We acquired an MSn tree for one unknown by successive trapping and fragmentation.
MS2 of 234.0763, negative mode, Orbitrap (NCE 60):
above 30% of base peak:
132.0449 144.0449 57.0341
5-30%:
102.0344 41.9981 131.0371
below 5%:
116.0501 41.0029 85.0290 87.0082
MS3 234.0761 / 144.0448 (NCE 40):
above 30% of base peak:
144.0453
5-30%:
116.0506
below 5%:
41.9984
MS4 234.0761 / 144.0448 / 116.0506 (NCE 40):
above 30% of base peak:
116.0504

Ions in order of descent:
C12H12NO4-, minus C3H6O3 gives C9H6NO-, minus CO gives C8H6N-
Question: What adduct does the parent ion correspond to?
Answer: [M-H]-
Question: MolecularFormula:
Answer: C12H13NO4
Question: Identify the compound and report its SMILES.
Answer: CC(O)(CN1Cc2ccccc2C1=O)C(=O)O
